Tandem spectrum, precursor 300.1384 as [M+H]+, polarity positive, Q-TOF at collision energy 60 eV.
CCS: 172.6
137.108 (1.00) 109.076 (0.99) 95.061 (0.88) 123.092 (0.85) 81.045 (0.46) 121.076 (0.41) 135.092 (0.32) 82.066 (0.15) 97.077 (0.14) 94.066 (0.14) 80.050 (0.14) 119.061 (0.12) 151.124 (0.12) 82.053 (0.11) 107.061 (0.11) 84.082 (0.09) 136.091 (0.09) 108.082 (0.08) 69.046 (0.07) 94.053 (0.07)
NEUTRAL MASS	299.1304
CANDIDATE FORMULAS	C13H21N3O3S (+2.5 ppm), C11H23F2N3S2 (+3.3 ppm), C9H20F2N5O2P (-3.8 ppm), C16H17F4N (+4.7 ppm), C12H24Cl2FN3 (-6.7 ppm); 30 CHNOPSFCl formulas within 10 ppm
FORMULA	C13H21N3O3S
FRAGMENTS	137.108 C8H13N2+, 123.092 C7H11N2+, 109.076 C6H9N2+, 95.061 C5H7N2+, 81.045 C4H5N2+
RDBE	5
NAME	4-(1-ethyl-1H-pyrazol-5-yl)-1-(oxetane-3-sulfonyl)piperidine
SMILES	CCn1nccc1C1CCN(S(=O)(=O)C2COC2)CC1
